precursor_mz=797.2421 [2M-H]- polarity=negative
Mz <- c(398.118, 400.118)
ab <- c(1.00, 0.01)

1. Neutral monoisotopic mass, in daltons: 399.1253
2. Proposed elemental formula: C20H21N3O4S
3. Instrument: Bruker timsTOF Pro 2
4. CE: 20 eV
5. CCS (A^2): 271.4
